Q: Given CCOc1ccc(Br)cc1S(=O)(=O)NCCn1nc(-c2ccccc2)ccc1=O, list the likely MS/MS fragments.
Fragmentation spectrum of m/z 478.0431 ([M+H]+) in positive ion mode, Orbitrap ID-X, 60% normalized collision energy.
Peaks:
199.0865,100
198.1025,19
171.0916,10
173.0708,9
130.0648,7
218.9111,7
190.9159,7
154.0648,5
